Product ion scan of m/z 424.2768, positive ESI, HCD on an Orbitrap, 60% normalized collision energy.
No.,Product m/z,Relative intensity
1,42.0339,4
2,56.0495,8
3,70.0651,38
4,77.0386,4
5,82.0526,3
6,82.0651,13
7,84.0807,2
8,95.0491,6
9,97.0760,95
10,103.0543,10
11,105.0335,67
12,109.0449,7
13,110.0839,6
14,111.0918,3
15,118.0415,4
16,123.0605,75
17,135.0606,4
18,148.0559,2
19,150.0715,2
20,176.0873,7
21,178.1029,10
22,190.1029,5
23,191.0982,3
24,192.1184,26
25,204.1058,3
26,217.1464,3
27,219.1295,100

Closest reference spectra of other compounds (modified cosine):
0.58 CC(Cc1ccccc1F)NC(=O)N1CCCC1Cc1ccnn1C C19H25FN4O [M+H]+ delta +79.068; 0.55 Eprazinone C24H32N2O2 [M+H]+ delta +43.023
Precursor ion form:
[M+H]+
Possible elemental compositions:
C17H37N5O7 (+0.5 ppm), C20H42ClN3O2S (+2.1 ppm), C26H34FN3O (+2.2 ppm); 21 CHNOPSFCl formulas within 5 ppm
Predicted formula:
C26H34FN3O
Assigned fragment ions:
219.1295 C13H16FN2+, 192.1184 C12H15FN+, 123.0605 C8H8F+, 105.0335 C7H5O+, 103.0543 C8H7+, 97.0760 C5H9N2+, 82.0651 C5H8N+, 70.0651 C4H8N+
Unsaturation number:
11
Compound:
3-{4-[2-(4-fluorophenyl)-2-(1-pyrrolidinyl)ethyl]-1-piperazinyl}-2-methyl-1-phenyl-1-propanone
Inferred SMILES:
CC(CN1CCN(CC(c2ccc(F)cc2)N2CCCC2)CC1)C(=O)c1ccccc1
